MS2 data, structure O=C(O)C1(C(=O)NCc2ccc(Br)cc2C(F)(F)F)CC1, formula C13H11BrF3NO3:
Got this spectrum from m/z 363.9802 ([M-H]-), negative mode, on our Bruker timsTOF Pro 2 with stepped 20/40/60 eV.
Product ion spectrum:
m/z 78.919 (75) (Br-); 211.952 (41) (C8H4BrFN-); 233.993 (19); 240.064 (15) (C12H9F3NO-); 279.979 (53); 299.983 (32) (C12H9BrF2NO-); 319.990 (47) (C12H10BrF3NO-); 363.980 (100) (C13H10BrF3NO3-).
Ion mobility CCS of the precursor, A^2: 172.4
